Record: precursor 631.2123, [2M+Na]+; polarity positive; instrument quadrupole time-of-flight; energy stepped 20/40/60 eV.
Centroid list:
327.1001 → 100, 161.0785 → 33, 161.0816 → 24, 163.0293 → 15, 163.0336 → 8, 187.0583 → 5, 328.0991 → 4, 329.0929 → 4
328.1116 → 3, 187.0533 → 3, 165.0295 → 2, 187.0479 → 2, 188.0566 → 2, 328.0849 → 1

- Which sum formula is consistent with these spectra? C13H16N6OS
- Assign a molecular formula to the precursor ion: C26H32N12NaO2S2+
- Tentative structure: O=C(NCc1nc(C2CC2)n[nH]1)Nc1nc2c(s1)CCC2
